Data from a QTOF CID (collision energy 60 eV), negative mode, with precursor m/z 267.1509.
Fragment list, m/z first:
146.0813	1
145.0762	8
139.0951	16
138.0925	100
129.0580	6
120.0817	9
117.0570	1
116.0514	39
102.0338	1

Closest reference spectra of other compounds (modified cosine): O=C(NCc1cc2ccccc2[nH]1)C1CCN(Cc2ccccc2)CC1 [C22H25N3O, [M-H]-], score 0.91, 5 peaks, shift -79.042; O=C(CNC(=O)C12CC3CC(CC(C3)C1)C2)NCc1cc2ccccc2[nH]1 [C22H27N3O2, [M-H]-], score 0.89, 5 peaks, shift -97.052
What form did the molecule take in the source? [M-H]-
Possible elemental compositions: C17H20N2O (+2.3 ppm), C15H25O2P (-3.9 ppm), C12H26FO3P (-8.1 ppm); 13 CHNOPSFCl formulas within 10 ppm
Which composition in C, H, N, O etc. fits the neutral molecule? C17H20N2O
Tentative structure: C1CC2CC1C(C(=O)NCc1cc3ccccc3[nH]1)C2
